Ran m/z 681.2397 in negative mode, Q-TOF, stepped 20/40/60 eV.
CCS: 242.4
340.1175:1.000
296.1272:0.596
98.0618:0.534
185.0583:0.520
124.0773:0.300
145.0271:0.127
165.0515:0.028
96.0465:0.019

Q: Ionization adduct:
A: [2M-H]-
Q: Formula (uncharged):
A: C17H18F3NO3
Q: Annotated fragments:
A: 296.1272 C16H17F3NO-; 185.0583 C10H8F3-; 145.0271 C7H4F3-; 124.0773 C7H10NO-; 98.0618 C5H8NO-
Q: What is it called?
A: 1-{3-[2-(trifluoromethyl)phenyl]pyrrolidine-1-carbonyl}cyclobutane-1-carboxylic acid
Q: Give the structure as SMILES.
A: O=C(O)C1(C(=O)N2CCC(c3ccccc3C(F)(F)F)C2)CCC1
